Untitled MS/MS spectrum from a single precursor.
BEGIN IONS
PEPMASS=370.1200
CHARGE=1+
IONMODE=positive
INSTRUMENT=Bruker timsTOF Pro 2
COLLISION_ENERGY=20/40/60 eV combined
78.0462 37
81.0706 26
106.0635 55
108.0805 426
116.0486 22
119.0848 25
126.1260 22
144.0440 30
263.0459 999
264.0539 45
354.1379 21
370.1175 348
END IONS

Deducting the [M+Na]+ adduct from the precursor gives 370.1200 - 22.9892 = 347.1308 Da.
Formula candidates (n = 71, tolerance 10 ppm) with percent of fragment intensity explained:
C17H18F5NO -0.2 ppm, 99%
C25H17NO -0.7 ppm, 99%
C17H21N3O3S +1.2 ppm, 96%
C20H17F4N +3.1 ppm, 99%
Peak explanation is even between C17H21N3O3S and C25H17NO. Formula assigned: C17H21N3O3S (+1.2 ppm, RDBE 9).
Can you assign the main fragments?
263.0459 C10H12N2NaO3S+, loss of C7H9N
108.0805 C7H10N+, loss of C10H11N2NaO3S
78.0462 C6H6+, loss of C11H15N3NaO3S
Parts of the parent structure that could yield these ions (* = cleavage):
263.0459 *NC(=O)c1cccc(N2CCCS2(=O)=O)c1
108.0805 *Cc1ccc(C)n1C
78.0462 *c1cccc(*)c1
Annotation: Cc1ccc(CNC(=O)c2cccc(N3CCCS3(=O)=O)c2)n1C, C17H21N3O3S
